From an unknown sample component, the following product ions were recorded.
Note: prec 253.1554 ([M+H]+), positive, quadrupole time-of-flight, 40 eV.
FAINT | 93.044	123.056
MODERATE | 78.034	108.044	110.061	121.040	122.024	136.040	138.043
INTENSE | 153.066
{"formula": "C13H20N2O3", "smiles": "COc1ccc(C(=O)NC(C)(CO)C(C)C)cn1", "name": "N-(1-hydroxy-2,3-dimethylbutan-2-yl)-6-methoxypyridine-3-carboxamide"}
